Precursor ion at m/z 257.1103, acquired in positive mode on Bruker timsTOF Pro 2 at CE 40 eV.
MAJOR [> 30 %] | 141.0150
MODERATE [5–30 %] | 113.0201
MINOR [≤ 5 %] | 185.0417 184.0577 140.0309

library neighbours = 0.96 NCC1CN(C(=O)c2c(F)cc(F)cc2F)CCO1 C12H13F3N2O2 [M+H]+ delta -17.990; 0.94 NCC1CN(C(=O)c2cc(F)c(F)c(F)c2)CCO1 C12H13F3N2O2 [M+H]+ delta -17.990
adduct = [M+H]+
formula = C12H14F2N2O2
fragments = 185.0417 C9H7F2O2+; 141.0150 C7H3F2O+; 113.0201 C6H3F2+
rdbe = 6
smiles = NCC1CN(C(=O)c2c(F)cccc2F)CCO1
